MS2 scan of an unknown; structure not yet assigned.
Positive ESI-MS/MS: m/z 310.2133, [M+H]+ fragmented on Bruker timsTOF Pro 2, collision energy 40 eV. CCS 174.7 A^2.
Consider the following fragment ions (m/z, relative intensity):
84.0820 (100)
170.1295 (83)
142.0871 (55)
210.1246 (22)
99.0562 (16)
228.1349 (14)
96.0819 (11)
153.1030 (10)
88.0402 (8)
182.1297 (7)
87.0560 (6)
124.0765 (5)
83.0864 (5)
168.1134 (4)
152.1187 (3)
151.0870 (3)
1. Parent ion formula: C16H28N3O3+
2. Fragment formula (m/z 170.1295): C8H16N3O+
3. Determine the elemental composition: C16H27N3O3
4. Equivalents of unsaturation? 5
5. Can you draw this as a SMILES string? O=C(COC1CCCCC1)N1CCCC(N2CCNC2=O)C1
